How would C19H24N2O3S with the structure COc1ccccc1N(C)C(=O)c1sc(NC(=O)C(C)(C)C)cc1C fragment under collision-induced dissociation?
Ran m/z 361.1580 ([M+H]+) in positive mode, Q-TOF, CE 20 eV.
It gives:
164.0714 13 C9H10NO2+
224.0750 100 C11H14NO2S+
226.0723 6
361.1588 48 C19H25N2O3S+
